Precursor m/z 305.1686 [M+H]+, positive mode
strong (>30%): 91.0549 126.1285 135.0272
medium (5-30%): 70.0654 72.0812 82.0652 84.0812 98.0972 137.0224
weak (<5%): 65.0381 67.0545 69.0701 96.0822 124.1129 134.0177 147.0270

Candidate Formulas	C17H24N2OS (+1.3 ppm), C9H20N8O4 (+1.9 ppm), C16H26ClFO2 (+2.6 ppm), C17H21FN2O2 (+8.6 ppm), C11H24ClF3N4 (-9.3 ppm); 27 CHNOPSFCl formulas within 10 ppm
Formula	C17H24N2OS
Fragments	135.0272 C8H7S+, 126.1285 C8H16N+, 98.0972 C6H12N+, 91.0549 C7H7+, 84.0812 C5H10N+, 82.0652 C5H8N+, 72.0812 C4H10N+, 70.0654 C4H8N+
Rdbe	7
Smiles	CCCN1CCC(NC(=O)C2Cc3ccccc3S2)CC1
Instrument	Bruker timsTOF Pro 2
Collision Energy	60 eV
Ccs	172.8
